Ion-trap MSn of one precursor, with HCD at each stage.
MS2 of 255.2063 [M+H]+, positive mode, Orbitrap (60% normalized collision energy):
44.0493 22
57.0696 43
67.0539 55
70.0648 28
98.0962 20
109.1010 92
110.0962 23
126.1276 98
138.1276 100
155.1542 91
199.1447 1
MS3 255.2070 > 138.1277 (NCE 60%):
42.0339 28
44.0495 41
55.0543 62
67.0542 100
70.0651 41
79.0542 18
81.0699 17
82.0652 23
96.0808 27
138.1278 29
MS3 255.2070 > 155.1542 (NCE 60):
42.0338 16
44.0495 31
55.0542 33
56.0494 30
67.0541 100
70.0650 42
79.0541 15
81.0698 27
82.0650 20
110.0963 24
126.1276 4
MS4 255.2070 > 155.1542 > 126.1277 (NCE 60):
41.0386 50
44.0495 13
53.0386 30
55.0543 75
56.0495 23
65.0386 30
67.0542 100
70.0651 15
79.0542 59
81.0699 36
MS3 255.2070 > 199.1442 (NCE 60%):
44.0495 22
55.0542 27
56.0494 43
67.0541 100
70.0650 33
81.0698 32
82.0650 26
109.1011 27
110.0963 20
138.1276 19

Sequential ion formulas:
C14H27N2O2+ -(C5H11NO2)-> C9H16N+
C14H27N2O2+ -(C5H8O2)-> C9H19N2+ -(CH3N)-> C8H16N+
C14H27N2O2+ -(C4H8)-> C10H19N2O2+
Formula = C14H26N2O2
Smiles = CC(C)(C)OC(=O)N1CCCC2(CCNCC2)C1
